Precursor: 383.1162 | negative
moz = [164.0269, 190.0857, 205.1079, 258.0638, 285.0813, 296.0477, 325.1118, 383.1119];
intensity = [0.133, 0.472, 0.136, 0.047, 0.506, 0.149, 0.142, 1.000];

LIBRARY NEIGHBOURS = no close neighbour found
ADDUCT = [M-H]-
CANDIDATE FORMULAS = C21H21ClN2O3 (-1.5 ppm), C14H18ClFN8O2 (+2.5 ppm), C22H16F4N2 (-3.9 ppm), C16H27Cl2FN2OS (+7.7 ppm), C17H24F4OS2 (+7.8 ppm); 133 CHNOPSFCl formulas within 10 ppm
FORMULA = C21H21ClN2O3
SMILES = O=C(Nc1cccc(C(=O)N2CCc3cc(Cl)ccc3C2)c1)C1CCCO1
INSTRUMENT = Bruker timsTOF Pro 2
COLLISION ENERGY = 40 eV
CCS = 207.0
